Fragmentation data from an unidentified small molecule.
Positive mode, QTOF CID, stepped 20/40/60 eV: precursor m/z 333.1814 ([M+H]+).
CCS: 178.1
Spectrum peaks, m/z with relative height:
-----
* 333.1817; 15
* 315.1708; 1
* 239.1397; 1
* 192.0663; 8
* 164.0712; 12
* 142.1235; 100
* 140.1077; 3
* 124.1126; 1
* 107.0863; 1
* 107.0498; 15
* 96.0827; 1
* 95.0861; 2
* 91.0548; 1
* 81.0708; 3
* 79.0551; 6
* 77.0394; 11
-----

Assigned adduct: [M+H]+. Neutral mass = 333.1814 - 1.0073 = 332.1741 Da.
Q: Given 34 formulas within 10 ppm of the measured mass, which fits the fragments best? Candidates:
C11H24N8O2S -0.5 ppm, 99%
C18H24N2O4 +1.6 ppm, 99%
C12H25N6O3P +4.7 ppm, 95%
C11H21FN8O3 +6.2 ppm, 95%
Parsimony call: C18H24N2O4 (+1.6 ppm, RDBE 8) beats C11H24N8O2S, which covers the fragments equally but needs more heteroatom kinds.
MS2 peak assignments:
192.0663 C10H10NO3+, loss of C8H15NO
164.0712 C9H10NO2+, loss of C9H15NO2
142.1235 C8H16NO+, loss of C10H9NO3
140.1077 C8H14NO+, loss of C10H11NO3
107.0498 C7H7O+, loss of C11H18N2O3
79.0551 C6H7+, loss of C12H18N2O4
77.0394 C6H5+, loss of C12H20N2O4; phenyl
Answer: N-(2-{2-oxa-7-azaspiro[4.5]decan-7-yl}-2-oxoethyl)-2-phenoxyacetamide; C18H24N2O4; C1CCN(C(=O)CNC(=O)COc2ccccc2)CC12CCOC2
